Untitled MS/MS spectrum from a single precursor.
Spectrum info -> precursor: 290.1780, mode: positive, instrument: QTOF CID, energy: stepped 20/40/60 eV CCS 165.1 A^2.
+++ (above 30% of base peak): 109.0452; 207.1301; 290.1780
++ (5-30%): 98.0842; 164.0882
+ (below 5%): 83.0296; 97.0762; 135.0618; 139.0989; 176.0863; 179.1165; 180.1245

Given [M+H]+, one obtains M = 290.1780 - 1.0073 = 289.1707 Da.
We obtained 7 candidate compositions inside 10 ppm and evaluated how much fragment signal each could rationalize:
C14H27NO3S -1.5 ppm, 69%
C15H20FN5 +1.6 ppm, 100%
C12H21F2N5O -2.4 ppm, 32%
C14H25ClFN3 -4.8 ppm, 8%
C10H23N7OS +7.8 ppm, 71%
m/z 109.0452 fits C7H6F+ from C15H20FN5 but has no sub-formula in C10H23N7OS.
Formula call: C15H20FN5 | +1.6 ppm | RDBE 8
Identify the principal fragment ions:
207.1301 C12H16FN2+, loss of C3H5N3
164.0882 C10H11FN+, loss of C5H10N4
109.0452 C7H6F+, loss of C8H15N5; fluorobenzyl
98.0842 C5H10N2+, loss of C10H11FN3
Q: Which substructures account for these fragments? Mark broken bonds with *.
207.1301 *CN1CCN(Cc2cccc(F)c2)CC1
109.0452 *Cc1cccc(F)c1
Our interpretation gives 1-[(3-fluorophenyl)methyl]-4-[(5-methyl-1H-1,2,4-triazol-3-yl)methyl]piperazine (C15H20FN5): Cc1nc(CN2CCN(Cc3cccc(F)c3)CC2)n[nH]1
